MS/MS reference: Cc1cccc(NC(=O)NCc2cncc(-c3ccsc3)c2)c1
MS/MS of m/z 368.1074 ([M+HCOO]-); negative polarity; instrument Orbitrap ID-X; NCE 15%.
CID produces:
- high [above 30% of base peak]: 44.9977, 215.0275 [C11H7N2OS-], 322.1010 [C18H16N3OS-]
- mid [5-30%]: 368.1064
- low [below 5%]: 106.0659 [C7H8N-], 187.0327 [C10H7N2S-]
